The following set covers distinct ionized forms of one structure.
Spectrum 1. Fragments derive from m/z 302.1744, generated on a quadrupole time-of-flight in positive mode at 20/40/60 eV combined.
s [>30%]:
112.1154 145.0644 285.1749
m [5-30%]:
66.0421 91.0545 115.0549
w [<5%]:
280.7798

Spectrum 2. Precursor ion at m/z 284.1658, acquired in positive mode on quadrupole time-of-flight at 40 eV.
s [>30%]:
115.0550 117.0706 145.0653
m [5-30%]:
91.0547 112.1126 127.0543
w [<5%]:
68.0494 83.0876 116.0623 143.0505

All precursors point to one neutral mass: 301.1671 from 302.1744 as [M+H]+; 301.1691 from 284.1658 as [M+H-H2O]+.
Which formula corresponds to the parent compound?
C18H23NO3
Assign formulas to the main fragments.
from the [M+H]+ precursor, 285.1749 C18H23NO2+, 145.0644 C10H9O+, 115.0549 C9H7+, 91.0545 C7H7+
Molecular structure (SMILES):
CC(C(=O)N(CC(C)(C)O)C1CC1)c1cc2ccccc2o1
